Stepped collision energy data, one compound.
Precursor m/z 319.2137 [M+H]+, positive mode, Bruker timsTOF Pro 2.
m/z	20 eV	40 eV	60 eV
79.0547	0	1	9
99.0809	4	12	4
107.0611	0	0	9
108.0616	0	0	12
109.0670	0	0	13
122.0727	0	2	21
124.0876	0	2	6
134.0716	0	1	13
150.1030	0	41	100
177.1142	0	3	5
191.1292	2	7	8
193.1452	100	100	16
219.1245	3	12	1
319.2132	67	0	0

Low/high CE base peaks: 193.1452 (C10H17N4+) / 150.1030 (C8H12N3+).
FRAGMENTS: 219.1245 C11H15N4O+, 193.1452 C10H17N4+, 150.1030 C8H12N3+, 134.0716 C7H8N3+, 122.0727 C6H8N3+, 109.0670 C7H9O+, 99.0809 C6H11O+
FORMULA: C17H26N4O2
SMILES: CC1OCCCC1C(=O)N1CCN(c2cc(C3CC3)n[nH]2)CC1
NAME: 1-(3-cyclopropyl-1H-pyrazol-5-yl)-4-(2-methyloxane-3-carbonyl)piperazine
